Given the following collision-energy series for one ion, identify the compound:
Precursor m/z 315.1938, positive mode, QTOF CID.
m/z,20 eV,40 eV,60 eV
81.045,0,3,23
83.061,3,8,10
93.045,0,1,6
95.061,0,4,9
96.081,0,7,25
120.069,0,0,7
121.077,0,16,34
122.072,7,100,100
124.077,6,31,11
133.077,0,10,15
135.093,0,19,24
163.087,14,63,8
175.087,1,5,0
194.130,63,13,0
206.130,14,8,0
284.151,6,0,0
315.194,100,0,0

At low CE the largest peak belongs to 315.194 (C16H23N6O+); by high CE, 122.072 (C6H8N3+) is largest.
Adduct	[M+H]+
Formula	C16H22N6O
Smiles	Cc1nccc(NCC2CCC(=O)N(C)C2c2nccn2C)n1
Name	(5R,6S)-1-methyl-6-(1-methyl-1H-imidazol-2-yl)-5-{[(2-methylpyrimidin-4-yl)amino]methyl}piperidin-2-one
